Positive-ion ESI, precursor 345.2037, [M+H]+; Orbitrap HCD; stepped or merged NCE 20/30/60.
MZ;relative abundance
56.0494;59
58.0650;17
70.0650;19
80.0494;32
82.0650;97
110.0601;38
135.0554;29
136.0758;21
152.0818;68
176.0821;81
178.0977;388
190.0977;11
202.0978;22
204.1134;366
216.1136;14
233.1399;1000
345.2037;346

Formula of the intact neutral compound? C17H24N6O2. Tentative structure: CC(C)c1noc(CN2CCN(c3nc(C4CC4)cc(=O)[nH]3)CC2)n1. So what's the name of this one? 6-cyclopropyl-2-(4-{[3-(propan-2-yl)-1,2,4-oxadiazol-5-yl]methyl}piperazin-1-yl)-3,4-dihydropyrimidin-4-one.
